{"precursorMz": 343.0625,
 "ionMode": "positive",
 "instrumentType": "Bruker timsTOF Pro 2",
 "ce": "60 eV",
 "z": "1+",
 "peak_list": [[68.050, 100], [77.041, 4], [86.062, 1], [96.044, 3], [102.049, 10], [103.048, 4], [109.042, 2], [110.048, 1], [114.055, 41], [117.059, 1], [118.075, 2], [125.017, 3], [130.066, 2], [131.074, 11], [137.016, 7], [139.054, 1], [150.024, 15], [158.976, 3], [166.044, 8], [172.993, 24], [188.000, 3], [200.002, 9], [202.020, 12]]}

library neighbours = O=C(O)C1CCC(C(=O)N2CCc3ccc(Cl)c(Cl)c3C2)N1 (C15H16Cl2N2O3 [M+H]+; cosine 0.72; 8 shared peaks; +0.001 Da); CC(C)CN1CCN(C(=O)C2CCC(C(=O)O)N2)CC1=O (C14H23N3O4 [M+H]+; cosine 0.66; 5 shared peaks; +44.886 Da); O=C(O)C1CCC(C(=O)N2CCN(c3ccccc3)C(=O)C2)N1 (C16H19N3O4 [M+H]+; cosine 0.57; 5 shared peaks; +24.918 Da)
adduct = [M+H]+
formula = C15H16Cl2N2O3
smiles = O=C(O)C1CCC(C(=O)N2CCc3c(ccc(Cl)c3Cl)C2)N1
